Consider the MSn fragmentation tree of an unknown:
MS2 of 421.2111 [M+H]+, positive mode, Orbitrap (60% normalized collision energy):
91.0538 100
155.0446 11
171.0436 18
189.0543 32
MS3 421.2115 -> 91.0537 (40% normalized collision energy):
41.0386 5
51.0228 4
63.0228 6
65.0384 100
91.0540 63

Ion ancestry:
C25H29N2O4+ -(C18H22N2O4)-> C7H7+
1. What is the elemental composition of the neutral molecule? C25H28N2O4
2. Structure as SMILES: CC1=C(C(=O)OC2CCCC2C)C(c2ccccc2OCc2ccccc2)NC(=O)N1
